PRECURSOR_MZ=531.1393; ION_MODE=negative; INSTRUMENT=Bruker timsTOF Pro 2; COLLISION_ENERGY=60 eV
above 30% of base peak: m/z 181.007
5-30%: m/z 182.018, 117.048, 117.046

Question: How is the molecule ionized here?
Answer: [2M-H]-
Question: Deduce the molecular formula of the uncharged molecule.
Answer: C12H14N2O3S
Question: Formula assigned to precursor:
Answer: C24H27N4O6S2-
Question: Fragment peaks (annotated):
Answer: 181.007 C7H5N2O2S-
Question: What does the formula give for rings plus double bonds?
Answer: 7
Question: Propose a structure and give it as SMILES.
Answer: c1cc(C#N)cc(S(=O)(=O)NC2CC(C)(O)C2)c1
